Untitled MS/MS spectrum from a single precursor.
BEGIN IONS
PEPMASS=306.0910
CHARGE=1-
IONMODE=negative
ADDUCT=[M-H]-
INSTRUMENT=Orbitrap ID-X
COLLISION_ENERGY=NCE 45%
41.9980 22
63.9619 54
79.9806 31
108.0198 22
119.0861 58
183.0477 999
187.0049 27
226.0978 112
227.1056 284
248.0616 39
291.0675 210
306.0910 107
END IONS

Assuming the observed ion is [M-H]-, M is 306.0910 + 1.0073 = 307.0983 Da.
Even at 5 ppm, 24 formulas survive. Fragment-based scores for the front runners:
C9H18ClN7OS +0.2 ppm, 74%
C14H17N3O3S -2.6 ppm, 100%
C12H11F2N7O -3.4 ppm, 73%
C14H14FN3O4 +4.7 ppm, 81%
m/z 63.9619 fits C14H17N3O3S (as O2S-) and rules out C14H14FN3O4.
Fragment-based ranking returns C14H17N3O3S; error = -2.6 ppm, RDBE = 8.
How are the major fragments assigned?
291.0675 C13H13N3O3S-, loss of a methyl radical (CH3)
183.0477 C9H11O2S-, loss of C5H5N3O
119.0861 C9H11-, loss of C5H5N3O3S
79.9806 H2NO2S-, loss of C14H14N2O
63.9619 O2S-, loss of C14H16N3O
Answer: C14H17N3O3S, COc1ncc(NS(=O)(=O)c2c(C)cc(C)cc2C)cn1
